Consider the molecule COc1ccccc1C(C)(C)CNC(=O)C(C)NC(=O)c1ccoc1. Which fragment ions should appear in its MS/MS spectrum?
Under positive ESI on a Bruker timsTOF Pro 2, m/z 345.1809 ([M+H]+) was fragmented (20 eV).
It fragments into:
95.013, 7 "C5H3O2+" / 121.065, 20 / 138.055, 26 "C7H8NO2+" / 163.112, 100 "C11H15O+" / 166.050, 20 "C8H8NO3+" / 180.139, 84 "C11H18NO+" / 345.181, 4 "C19H25N2O4+"
